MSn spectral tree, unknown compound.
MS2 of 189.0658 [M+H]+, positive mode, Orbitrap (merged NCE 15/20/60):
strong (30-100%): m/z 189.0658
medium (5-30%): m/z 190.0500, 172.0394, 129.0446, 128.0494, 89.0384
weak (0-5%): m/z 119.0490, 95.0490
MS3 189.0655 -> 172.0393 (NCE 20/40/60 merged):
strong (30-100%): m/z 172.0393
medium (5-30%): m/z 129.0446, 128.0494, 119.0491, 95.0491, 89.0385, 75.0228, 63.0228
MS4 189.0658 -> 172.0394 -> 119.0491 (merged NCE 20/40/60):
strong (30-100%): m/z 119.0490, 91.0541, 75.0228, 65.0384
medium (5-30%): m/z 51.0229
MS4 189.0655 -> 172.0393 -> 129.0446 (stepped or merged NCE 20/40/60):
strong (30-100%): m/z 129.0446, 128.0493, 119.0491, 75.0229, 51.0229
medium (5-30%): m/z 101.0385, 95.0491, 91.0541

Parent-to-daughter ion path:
C10H9N2O2+ -(H3N)-> C10H6NO2+
MolecularFormula: C10H8N2O2. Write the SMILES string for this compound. Nc1nccc2cc(C(=O)O)ccc12. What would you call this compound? 1-aminoisoquinoline-6-carboxylic acid.
